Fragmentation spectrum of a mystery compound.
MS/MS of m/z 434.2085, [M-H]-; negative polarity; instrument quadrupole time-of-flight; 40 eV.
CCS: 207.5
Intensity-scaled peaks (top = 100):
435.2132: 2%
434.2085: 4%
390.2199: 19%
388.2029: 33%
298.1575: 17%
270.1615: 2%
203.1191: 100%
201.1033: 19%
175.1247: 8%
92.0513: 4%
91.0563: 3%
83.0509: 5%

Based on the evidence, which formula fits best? C25H29N3O4
Key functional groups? carboxylic acid, amide, tertiary amine, benzene ring, piperidine, pyrrolidine
What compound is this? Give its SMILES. O=C(Nc1cccc(C(=O)N2CCCCC2C(=O)O)c1)C1CCCN1Cc1ccccc1
